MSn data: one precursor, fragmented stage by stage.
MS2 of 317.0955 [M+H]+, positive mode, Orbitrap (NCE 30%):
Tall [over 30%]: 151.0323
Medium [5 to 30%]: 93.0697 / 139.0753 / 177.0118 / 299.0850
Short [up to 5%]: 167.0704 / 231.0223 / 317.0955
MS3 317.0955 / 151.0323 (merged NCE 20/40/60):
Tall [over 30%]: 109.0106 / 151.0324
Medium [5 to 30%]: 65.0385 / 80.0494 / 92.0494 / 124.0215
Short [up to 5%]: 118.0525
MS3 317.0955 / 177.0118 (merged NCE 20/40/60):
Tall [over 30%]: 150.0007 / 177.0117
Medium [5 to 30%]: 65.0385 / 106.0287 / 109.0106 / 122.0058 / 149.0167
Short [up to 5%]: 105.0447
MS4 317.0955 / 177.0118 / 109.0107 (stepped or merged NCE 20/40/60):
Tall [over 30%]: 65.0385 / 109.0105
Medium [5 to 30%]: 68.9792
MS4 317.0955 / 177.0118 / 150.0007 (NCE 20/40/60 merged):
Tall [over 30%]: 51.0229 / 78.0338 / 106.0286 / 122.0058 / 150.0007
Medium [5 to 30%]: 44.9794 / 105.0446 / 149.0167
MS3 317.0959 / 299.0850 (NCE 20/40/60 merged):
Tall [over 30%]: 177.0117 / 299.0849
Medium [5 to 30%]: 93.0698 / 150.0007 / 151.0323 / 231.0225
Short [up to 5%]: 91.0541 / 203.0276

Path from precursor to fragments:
C16H17N2O3S+, minus C9H10O3 gives C7H7N2S+
C16H17N2O3S+, minus C8H12O2 gives C8H5N2OS+, minus CHN gives C7H4NOS+
C16H17N2O3S+, minus H2O gives C16H15N2O2S+
formula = C16H16N2O3S
smiles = CC1=CCC(C(=O)O)C(C(=O)Nc2nc3ccccc3s2)C1
name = 6-[(1,3-benzothiazol-2-ylamino)carbonyl]-4-methyl-3-cyclohexene-1-carboxylic acid
